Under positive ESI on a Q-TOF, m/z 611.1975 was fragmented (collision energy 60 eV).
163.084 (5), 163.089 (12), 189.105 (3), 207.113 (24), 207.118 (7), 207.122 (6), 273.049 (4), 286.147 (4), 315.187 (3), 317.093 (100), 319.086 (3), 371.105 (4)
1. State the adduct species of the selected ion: [2M+Na]+
2. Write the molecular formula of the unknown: C14H18N2O3S
3. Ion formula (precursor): C28H36N4NaO6S2+
4. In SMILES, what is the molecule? NS(=O)(=O)c1cccc(NC(=O)C23CCC(CC2)C3)c1
